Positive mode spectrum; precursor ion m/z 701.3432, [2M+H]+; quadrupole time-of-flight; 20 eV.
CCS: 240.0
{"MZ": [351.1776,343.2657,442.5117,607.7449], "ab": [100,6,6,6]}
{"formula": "C18H26N2O3S"}
